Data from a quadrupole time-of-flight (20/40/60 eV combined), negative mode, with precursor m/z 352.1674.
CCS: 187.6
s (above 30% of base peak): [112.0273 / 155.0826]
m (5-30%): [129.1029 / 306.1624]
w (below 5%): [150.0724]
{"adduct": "[M+HCOO]-", "candidate_formulas": "C16H22FN3O2 (-1.3 ppm), C19H21N3O (+2.4 ppm), C17H26NO2P (-3.0 ppm), C9H22FN9S (-3.6 ppm), C13H23F2N3O3 (-5.0 ppm); 16 CHNOPSFCl formulas within 10 ppm", "formula": "C16H22FN3O2", "fragments": "306.1624 C16H21FN3O2-, 155.0826 C7H11N2O2-, 129.1029 C6H13N2O-, 112.0273 C4H4N2O2-", "neutral_losses": "CH2O2 (formic acid from the adduct) to 306.1624", "smiles": "O=C(NC1CC1c1ccc(F)cc1)NC(C(=O)NC)C(C)C", "name": "2-({[(1R,2S)-2-(4-fluorophenyl)cyclopropyl]carbamoyl}amino)-N,3-dimethylbutanamide"}
